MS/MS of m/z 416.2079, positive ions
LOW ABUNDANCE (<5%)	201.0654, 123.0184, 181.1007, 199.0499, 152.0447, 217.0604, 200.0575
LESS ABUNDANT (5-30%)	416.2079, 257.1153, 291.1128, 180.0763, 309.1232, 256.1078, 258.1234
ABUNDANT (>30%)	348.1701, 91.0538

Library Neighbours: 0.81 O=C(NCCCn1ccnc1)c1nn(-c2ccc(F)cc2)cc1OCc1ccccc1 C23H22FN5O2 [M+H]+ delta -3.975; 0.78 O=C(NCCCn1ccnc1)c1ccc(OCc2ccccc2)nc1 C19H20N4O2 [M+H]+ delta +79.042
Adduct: [M+H]+
Neutral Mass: 415.2008
Formula: C24H25N5O2
Fragments: 348.1701 C21H22N3O2+; 291.1128 C18H15N2O2+; 257.1153 C14H15N3O2+; 256.1078 C14H14N3O2+; 91.0538 C7H7+
Diagnostic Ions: 91.0538 = benzyl/tropylium
Smiles: c1(Cn2cc(C(=O)NCCCn3ccnc3)c(OCc3ccccc3)n2)ccccc1
Instrument: Orbitrap ID-X
Collision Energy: NCE 20/30/60 merged
